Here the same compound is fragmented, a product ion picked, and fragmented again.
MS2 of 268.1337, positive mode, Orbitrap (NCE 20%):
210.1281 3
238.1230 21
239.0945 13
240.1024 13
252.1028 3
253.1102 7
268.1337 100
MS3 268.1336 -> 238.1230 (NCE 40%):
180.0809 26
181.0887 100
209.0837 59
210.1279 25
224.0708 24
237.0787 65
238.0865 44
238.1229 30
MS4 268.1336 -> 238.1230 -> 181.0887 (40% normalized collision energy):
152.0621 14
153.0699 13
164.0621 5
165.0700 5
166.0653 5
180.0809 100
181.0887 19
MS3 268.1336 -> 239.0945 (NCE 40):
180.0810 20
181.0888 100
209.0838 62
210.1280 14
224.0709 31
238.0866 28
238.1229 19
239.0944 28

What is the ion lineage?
C17H18NO2+ -(CH2O)-> C16H16NO+ -(C3H5O)-> C13H11N+
C17H18NO2+ -(C2H5)-> C15H13NO2+
ADDUCT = [M+H]+
FORMULA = C17H17NO2
SMILES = CCc1cccc2c1N(C)Cc1cc3c(cc1-2)OCO3
NAME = HLY78
